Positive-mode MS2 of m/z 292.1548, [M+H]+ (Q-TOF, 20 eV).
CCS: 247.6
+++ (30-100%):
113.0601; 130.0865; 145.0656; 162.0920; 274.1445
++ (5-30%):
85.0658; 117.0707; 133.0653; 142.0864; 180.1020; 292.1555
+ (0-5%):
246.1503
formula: C16H21NO4
name: 2-benzyl-3-[(oxan-3-yl)formamido]propanoic acid
smiles: O=C(O)C(CNC(=O)C1CCCOC1)Cc1ccccc1
